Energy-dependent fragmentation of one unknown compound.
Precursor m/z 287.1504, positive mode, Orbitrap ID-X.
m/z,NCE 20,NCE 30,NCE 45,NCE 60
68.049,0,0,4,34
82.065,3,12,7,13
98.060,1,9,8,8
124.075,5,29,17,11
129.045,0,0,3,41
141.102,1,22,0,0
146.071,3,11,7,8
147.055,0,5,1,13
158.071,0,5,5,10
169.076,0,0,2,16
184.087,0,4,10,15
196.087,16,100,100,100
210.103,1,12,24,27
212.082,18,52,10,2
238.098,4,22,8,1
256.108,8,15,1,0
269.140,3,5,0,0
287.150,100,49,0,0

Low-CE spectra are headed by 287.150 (C15H19N4O2+); high-CE spectra are headed by 196.087 (C12H10N3+).
ADDUCT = [M+H]+
FRAGMENTS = 256.108 C14H14N3O2+; 238.098 C14H12N3O+; 212.082 C12H10N3O+; 210.103 C13H12N3+; 196.087 C12H10N3+; 184.087 C11H10N3+; 169.076 C11H9N2+; 146.071 C8H8N3+
FORMULA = C15H18N4O2
SMILES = N(C)C(=O)CC1CN(c2ncc3ccccc3n2)CC1O
NAME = rac-2-[(3R,4S)-4-hydroxy-1-(quinazolin-2-yl)pyrrolidin-3-yl]-N-methylacetamide
